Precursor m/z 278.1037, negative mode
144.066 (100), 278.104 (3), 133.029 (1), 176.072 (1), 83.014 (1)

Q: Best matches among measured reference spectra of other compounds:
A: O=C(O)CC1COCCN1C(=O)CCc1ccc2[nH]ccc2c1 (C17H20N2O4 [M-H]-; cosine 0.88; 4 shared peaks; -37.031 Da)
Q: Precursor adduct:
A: [M-H]-
Q: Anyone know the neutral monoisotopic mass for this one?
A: 279.1107
Q: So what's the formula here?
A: C14H17NO5
Q: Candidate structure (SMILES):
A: O=C(O)CC1COCCN1C(=O)Cc1ccc(O)cc1
Q: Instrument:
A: Bruker timsTOF Pro 2
Q: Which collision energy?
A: 20 eV
Q: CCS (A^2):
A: 160.8
